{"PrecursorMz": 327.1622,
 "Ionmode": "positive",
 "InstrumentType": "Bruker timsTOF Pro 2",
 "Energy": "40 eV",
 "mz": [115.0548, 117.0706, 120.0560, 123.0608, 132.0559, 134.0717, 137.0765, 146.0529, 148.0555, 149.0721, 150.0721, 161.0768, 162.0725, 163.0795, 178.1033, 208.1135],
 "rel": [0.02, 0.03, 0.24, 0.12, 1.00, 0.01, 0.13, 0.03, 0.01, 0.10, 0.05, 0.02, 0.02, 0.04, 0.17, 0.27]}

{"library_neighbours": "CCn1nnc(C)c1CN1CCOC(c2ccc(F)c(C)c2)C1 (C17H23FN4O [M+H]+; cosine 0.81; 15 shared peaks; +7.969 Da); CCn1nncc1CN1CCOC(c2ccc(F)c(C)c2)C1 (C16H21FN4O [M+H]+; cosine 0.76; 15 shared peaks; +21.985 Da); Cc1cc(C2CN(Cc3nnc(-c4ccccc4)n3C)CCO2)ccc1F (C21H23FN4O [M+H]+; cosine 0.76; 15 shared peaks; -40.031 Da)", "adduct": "[M+H]+", "candidate_formulas": "C20H23ClN2 (-0.2 ppm), C15H20F2N4O2 (-1.6 ppm), C18H19FN4O (+1.9 ppm), C13H25F2N2O3P (-6.6 ppm); 40 CHNOPSFCl formulas within 10 ppm", "formula": "C18H19FN4O", "precursor_ion": "C18H20FN4O+", "fragments": "208.1135 C12H15FNO+; 178.1033 C11H13FN+; 137.0765 C9H10F+; 132.0559 C7H6N3+; 120.0560 C6H6N3+", "smiles": "Cc1cc(C2CN(Cc3cnc4cnccn34)CCO2)ccc1F"}
